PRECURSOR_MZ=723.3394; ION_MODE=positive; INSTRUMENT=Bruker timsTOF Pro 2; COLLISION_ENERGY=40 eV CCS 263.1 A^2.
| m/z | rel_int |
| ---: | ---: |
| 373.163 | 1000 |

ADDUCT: [2M+Na]+
FORMULA: C20H22N4O2
FRAGMENTS: 373.163 C20H22N4NaO2+
